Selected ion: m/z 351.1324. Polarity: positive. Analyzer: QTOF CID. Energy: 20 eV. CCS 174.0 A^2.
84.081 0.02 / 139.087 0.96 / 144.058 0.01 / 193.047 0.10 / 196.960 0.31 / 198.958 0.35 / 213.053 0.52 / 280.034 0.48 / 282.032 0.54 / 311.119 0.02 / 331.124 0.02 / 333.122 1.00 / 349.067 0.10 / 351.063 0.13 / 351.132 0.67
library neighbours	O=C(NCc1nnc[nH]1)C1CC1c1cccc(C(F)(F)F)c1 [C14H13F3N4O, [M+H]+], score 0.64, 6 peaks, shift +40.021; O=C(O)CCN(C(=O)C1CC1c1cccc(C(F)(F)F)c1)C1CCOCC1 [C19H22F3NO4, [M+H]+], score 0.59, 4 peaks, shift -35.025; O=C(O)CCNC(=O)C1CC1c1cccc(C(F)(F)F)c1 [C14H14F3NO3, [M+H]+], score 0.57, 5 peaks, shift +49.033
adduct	[M+H]+
neutral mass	350.1242
formula	C18H17F3N2O2
fragments	333.122 C18H16F3N2O+, 213.053 C11H8F3O+
neutral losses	H2O (water) to 333.122
groups	amide, benzene ring, pyridine, trifluoromethyl
smiles	Cc1ccn(C)c(=O)c1NC(=O)C1CC1c1ccccc1C(F)(F)F
